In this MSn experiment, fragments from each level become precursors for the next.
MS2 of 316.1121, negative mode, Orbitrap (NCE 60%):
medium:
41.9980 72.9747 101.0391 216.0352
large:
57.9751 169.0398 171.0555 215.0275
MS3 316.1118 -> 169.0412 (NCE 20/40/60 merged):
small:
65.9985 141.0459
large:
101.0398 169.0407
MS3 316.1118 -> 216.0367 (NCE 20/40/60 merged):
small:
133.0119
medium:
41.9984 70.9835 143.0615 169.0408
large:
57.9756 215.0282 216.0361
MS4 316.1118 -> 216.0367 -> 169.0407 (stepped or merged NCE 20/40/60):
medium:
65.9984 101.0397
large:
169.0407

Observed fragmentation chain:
C16H18N3O2S- -(C6H13NOS)-> C10H5N2O-
C16H18N3O2S- -(C5H10NO)-> C11H8N2OS- -(CH3S)-> C10H5N2O-
- What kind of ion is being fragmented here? [M-H]-
- Candidate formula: C16H19N3O2S
- Translate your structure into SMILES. CCN(CC)C(=O)CSc1nc(=O)cc(-c2ccccc2)[nH]1
